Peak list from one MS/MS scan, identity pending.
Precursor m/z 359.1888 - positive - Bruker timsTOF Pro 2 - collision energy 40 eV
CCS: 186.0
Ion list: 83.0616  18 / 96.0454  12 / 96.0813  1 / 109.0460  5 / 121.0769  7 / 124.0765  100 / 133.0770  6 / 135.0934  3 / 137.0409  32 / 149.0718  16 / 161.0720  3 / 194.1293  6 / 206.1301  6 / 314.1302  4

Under [M+H]+, neutral M equals 359.1888 - 1.0073 = 358.1815 Da.
59 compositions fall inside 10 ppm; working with C19H23FN4O2 (+2.8 ppm; RDBE 10).
So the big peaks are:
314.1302 C17H17FN3O2+, loss of dimethylamine or ethylamine (C2H7N)
194.1293 C10H16N3O+, loss of C9H8FNO
137.0409 C8H6FO+, loss of C11H18N4O
109.0460 C7H6F+, loss of C12H18N4O2; fluorobenzyl
83.0616 C4H7N2+, loss of C15H17FN2O2
Assign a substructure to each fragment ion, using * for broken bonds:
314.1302 *C(=O)CC(CNC(=O)c1cc(F)ccc1C)C(*)c1nccn1C
194.1293 *C1CC(=O)N(CC)C1c1nccn1C
137.0409 *C(=O)c1cc(F)ccc1C
109.0460 *c1cc(F)ccc1C
Which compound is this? N-{[(2R,3S)-1-ethyl-2-(1-methyl-1H-imidazol-2-yl)-5-oxopyrrolidin-3-yl]methyl}-5-fluoro-2-methylbenzamide, C19H23FN4O2, SMILES CCN1C(=O)CC(CNC(=O)c2cc(F)ccc2C)C1c1nccn1C.
